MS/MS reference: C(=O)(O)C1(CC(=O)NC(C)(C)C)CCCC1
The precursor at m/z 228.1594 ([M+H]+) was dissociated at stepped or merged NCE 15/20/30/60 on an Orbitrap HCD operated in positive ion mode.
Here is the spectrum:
intense (over 30%):
67.0540; 84.0805; 154.0860; 210.1488
moderate (5 to 30%):
55.0540; 57.0697; 81.0696; 83.0852; 126.0911; 228.1593
faint (up to 5%):
60.0442; 172.0968
